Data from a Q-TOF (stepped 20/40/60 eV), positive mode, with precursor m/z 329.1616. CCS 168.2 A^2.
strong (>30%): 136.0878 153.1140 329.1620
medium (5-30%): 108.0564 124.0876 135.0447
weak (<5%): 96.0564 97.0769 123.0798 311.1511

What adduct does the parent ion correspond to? [M+H]+. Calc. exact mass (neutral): 328.1535. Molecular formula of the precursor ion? C17H21N4O3+. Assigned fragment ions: 153.1140 C7H13N4+, 136.0878 C7H10N3+, 124.0876 C6H10N3+. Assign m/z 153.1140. C7H13N4+. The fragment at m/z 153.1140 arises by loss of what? C10H8O3. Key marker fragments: 135.0447 = methylenedioxybenzyl or methoxybenzoyl. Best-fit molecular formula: C17H20N4O3. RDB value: 10. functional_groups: amide; benzene ring. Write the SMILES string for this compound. O=C(CCc1ccc2c(c1)OCO2)NCCc1nnc2n1CCC2. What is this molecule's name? 3-(1,3-dioxaindan-5-yl)-N-(2-{5H,6H,7H-pyrrolo[2,1-c][1,2,4]triazol-3-yl}ethyl)propanamide.
